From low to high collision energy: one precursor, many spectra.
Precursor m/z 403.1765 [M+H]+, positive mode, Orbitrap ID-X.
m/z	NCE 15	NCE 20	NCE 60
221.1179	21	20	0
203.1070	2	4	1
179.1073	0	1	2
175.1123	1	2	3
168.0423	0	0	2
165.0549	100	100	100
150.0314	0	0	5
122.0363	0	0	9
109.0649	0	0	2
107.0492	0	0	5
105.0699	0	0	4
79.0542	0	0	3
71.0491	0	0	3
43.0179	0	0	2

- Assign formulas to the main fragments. 221.1179 C13H17O3+; 165.0549 C9H9O3+
- MolecularFormula: C22H26O7
- In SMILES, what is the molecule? CCCC1=CC2=C(CO1)C(=O)C(C)(O)C(OC(=O)c1c(C)cc(OC)cc1O)C2
